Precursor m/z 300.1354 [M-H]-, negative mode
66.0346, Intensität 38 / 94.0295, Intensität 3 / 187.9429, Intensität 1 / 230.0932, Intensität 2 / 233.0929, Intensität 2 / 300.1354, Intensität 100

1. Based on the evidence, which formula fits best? C16H19N3O3
2. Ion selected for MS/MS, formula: C16H18N3O3-
3. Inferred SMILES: O=C(NCCn1cccc1)c1ccc(OC2CCOC2)nc1
4. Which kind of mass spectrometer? Orbitrap ID-X
5. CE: 20% (normalized)
